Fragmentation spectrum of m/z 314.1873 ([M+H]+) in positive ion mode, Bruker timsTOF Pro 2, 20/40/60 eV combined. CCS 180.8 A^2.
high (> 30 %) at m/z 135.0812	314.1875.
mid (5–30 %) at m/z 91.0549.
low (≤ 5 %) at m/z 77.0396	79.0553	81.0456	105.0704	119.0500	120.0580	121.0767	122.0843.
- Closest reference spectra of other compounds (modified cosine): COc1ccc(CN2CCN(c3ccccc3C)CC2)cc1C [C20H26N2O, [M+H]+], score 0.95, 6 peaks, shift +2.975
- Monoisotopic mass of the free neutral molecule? 313.1790
- Determine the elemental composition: C18H23N3O2
- What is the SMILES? COc1ccc(CN(C)C(=O)C2CCc3cncn3C2)cc1C
